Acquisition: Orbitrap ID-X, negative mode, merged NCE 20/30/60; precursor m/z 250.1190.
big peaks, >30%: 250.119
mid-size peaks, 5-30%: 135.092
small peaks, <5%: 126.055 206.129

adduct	[M-H]-
neutral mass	251.1270
formula	C12H17N3O3
fragments	135.092 C8H11N2-
smiles	CCN1C(=O)CC(C(=O)O)C1c1cnn(C)c1C
